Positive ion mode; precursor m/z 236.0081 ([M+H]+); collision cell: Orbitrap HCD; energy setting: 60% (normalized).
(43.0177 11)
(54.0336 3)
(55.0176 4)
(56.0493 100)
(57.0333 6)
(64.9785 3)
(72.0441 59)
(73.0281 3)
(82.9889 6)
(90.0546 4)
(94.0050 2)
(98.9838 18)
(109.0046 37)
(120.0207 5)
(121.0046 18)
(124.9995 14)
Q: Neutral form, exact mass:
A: 235.0011
Q: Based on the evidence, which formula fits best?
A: C3H11NO7P2
Q: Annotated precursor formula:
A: C3H12NO7P2+
Q: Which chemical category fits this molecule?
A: Organic phosphonic acids and derivatives / Bisphosphonates
Q: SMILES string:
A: NCCC(O)(P(=O)(O)O)P(=O)(O)O
Q: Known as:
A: Pamidronic acid
